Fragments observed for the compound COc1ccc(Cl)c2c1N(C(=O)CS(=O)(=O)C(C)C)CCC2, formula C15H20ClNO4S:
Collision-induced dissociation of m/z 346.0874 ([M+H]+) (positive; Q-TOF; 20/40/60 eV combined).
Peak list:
[170.0370,427] <C8H9ClNO+> / [182.0371,191] <C9H9ClNO+> / [198.0677,1000] <C10H13ClNO+> /
[224.0490,152] / [239.0708,246] / [346.0879,352] <C15H21ClNO4S+>
CCS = 173.0
